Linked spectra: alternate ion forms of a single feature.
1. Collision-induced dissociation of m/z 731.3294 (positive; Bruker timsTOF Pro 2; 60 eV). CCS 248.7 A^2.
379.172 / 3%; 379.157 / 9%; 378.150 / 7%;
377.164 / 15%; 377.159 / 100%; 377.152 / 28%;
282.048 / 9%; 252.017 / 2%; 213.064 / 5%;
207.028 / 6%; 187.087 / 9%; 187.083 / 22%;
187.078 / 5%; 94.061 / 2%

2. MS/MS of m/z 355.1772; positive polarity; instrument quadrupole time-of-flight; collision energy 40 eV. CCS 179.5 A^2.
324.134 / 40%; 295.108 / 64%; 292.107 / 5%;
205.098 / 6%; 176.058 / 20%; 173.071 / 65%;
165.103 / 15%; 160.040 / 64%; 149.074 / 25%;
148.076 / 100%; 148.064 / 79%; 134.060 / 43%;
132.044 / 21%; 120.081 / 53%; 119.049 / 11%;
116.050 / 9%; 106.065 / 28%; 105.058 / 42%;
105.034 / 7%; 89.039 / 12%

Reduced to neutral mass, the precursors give 354.1701 from 731.3294 as [2M+Na]+, 354.1699 from 355.1772 as [M+H]+.
formula	C19H22N4O3
fragments	from the [2M+Na]+ precursor, 377.159 C19H22N4NaO3+; 213.064 C10H10N2NaO2+
smiles	CNC(=O)c1ccc(CNC(=O)NCc2ccc(C(=O)NC)cc2)cc1
